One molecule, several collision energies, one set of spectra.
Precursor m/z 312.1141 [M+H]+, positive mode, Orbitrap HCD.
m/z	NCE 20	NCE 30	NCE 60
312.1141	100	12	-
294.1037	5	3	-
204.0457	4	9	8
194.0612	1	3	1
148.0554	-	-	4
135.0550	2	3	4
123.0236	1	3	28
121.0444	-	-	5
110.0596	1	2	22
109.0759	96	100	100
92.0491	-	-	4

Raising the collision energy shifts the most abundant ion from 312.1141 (C17H15FN3O2+) to 109.0759 (C6H9N2+).
Give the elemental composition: C17H14FN3O2
What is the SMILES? n1oc(-c2ccccc2F)cc1CC(=O)Nc1ncccc1C
